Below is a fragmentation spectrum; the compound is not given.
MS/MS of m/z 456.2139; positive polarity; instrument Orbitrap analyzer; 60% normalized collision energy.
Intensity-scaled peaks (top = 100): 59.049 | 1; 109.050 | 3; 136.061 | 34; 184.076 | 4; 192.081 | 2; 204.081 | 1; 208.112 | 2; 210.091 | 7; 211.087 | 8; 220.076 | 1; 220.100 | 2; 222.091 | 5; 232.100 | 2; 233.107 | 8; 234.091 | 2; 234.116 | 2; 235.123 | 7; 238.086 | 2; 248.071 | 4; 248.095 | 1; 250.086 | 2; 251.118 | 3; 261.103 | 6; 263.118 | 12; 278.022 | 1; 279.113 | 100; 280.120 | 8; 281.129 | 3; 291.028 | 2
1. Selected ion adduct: [M+H]+
2. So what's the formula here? C25H25N7O2
3. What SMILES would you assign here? CC(Nc1ncnc(N)c1C#N)c1cc2cccc(-c3ccc(=O)n(C)c3)c2c(=O)n1C(C)C
